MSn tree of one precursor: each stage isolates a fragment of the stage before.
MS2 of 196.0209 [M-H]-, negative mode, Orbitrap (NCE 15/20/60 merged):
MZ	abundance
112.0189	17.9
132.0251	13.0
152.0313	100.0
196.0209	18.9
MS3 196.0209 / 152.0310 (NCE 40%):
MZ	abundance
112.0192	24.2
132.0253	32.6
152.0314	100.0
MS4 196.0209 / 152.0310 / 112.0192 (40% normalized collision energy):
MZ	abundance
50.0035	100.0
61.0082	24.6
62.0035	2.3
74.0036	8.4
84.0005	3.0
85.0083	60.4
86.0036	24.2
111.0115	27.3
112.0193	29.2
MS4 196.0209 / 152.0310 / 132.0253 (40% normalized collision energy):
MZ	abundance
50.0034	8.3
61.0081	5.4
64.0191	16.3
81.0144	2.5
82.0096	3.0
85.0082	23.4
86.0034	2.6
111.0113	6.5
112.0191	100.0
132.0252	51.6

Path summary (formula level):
C9H4F2NO2-, minus CO2 gives C8H4F2N-, minus F2H2 gives C8H2N-
C9H4F2NO2-, minus CO2 gives C8H4F2N-, minus FH gives C8H3FN-
Assigned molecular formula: C9H5F2NO2
Compound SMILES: O=C(O)c1cc2c(F)c(F)ccc2[nH]1
Putative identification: 4,5-DIFLUORO-1H-INDOLE-2-CARBOXYLIC ACID
